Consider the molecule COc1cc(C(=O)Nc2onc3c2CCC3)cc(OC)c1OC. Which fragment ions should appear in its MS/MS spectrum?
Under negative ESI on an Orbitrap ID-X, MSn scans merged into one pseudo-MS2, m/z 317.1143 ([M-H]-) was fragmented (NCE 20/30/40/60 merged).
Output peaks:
m/z 243.077 (I=1.00) "C13H11N2O3-"
m/z 163.027 (I=0.81)
m/z 148.004 (I=0.77)
m/z 317.114 (I=0.49) "C16H17N2O5-"
m/z 120.009 (I=0.48) "C6H2NO2-"
m/z 44.998 (I=0.38)
m/z 124.040 (I=0.34)
m/z 71.014 (I=0.31)
